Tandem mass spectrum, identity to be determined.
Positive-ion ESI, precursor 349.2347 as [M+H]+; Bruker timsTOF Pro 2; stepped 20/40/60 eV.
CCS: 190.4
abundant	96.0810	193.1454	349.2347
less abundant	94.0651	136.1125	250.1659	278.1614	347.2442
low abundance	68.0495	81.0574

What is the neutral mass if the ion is [M+H]+? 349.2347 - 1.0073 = 348.2274 Da.
formula_candidates=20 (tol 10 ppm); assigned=C17H28N6O2; error=+0.1 ppm; rdbe=7
With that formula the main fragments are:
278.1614 C13H20N5O2+, loss of pyrrolidine (C4H9N)
250.1659 C12H20N5O+, loss of C5H9NO
193.1454 C10H17N4+, loss of C7H12N2O2
96.0810 C6H10N+, loss of C11H19N5O2
94.0651 C6H8N+, loss of C11H21N5O2
Explained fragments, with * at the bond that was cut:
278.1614 *C(=O)CNC(=O)CN1CCC(c2nncn2CC)CC1
250.1659 *CNC(=O)CN1CCC(c2nncn2CC)CC1
193.1454 *CN1CCC(c2nncn2CC)CC1
96.0810 *CN1CCC(*)CC1
Compound: CCn1cnnc1C1CCN(CC(=O)NCC(=O)N2CCCC2)CC1; Formula: C17H28N6O2
